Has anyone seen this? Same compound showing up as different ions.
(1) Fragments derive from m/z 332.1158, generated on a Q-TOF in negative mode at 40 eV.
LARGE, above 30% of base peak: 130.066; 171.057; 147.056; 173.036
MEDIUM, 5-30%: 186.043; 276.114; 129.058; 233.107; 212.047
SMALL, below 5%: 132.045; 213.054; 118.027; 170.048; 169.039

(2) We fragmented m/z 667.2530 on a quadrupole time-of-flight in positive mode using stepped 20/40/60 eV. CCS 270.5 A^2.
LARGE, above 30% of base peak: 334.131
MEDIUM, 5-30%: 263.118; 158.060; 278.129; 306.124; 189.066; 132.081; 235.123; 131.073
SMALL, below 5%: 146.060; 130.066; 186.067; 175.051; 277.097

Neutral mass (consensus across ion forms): 333.1231 from 332.1158 as [M-H]-; 333.1229 from 667.2530 as [2M+H]+
Formula: C18H15N5O2
Fragments: from the [M-H]- precursor, 276.114 C17H14N3O-, 212.047 C11H6N3O2-, 173.036 C9H5N2O2-, 171.057 C10H7N2O-, 147.056 C8H7N2O-
Smiles: Cc1cccc(-n2cc(C(=O)Nc3ccc4c(c3)C(=O)NC4)nn2)c1
